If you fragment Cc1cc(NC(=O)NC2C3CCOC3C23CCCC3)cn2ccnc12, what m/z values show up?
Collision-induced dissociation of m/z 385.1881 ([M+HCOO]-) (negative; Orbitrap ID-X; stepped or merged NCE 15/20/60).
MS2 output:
M/Z,height,annotation
146.0718,1000,C8H8N3-
339.1822,843,C19H23N4O2-
44.9978,61,
